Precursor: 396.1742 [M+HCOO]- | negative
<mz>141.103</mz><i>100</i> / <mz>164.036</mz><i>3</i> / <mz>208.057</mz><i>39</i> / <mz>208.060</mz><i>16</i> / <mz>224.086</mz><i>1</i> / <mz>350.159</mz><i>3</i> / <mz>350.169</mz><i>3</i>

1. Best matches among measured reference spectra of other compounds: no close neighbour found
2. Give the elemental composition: C18H23F2N3O2
3. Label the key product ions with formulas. 141.103 C7H13N2O-
4. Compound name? N-{1-[2-(6,7-difluoro-1,2,3,4-tetrahydroquinolin-1-yl)acetyl]piperidin-3-yl}acetamide
5. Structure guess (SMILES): CC(=O)NC1CCCN(C(=O)CN2CCCc3cc(F)c(F)cc32)C1
6. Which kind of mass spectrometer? Bruker timsTOF Pro 2
7. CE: 40 eV
8. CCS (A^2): 191.7
